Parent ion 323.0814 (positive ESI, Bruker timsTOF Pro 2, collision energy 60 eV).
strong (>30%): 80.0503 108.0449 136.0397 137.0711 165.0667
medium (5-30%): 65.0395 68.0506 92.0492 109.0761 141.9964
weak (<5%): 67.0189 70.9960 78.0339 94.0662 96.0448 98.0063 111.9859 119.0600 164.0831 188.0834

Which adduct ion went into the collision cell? [M+H]+
Top-ranked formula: C13H14N4O4S
Best-matching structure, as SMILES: c1(=O)c(C(=O)NCc2nc(C(=O)O)cs2)c(C)c(C)nn1C
